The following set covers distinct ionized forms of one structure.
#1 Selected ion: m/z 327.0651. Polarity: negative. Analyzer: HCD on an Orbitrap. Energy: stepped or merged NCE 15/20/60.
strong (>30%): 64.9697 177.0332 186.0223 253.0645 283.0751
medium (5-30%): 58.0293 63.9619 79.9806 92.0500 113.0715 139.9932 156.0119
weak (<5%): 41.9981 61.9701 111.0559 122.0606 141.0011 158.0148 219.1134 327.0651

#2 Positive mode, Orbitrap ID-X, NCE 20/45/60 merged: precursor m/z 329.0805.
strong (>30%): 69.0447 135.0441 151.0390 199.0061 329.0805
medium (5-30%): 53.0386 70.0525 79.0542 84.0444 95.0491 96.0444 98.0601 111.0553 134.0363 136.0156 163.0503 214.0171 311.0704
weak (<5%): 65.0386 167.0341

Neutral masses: 328.0724 from 327.0651 as [M-H]-; 328.0732 from 329.0805 as [M+H]+.
FORMULA: C13H16N2O6S
FRAGMENTS: from the [M+H]+ precursor, 199.0061 C8H7O4S+, 151.0390 C8H7O3+, 135.0441 C8H7O2+, 95.0491 C6H7O+, 69.0447 C3H5N2+
SMILES: COc1ccc(S(=O)(=O)NC2CC(=O)N(C)C2)cc1C(=O)O
